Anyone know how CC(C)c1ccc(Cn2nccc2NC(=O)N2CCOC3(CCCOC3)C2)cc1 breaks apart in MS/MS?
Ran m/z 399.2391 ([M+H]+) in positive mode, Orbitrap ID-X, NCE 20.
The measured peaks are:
>30%: m/z 133.101 [C10H13+]; 399.239 [C22H31N4O3+]
5-30%: m/z 74.060 [C3H8NO+]; 97.065 [C6H9O+]; 158.118 [C8H16NO2+]; 242.129 [C14H16N3O+]
<5%: m/z 202.108
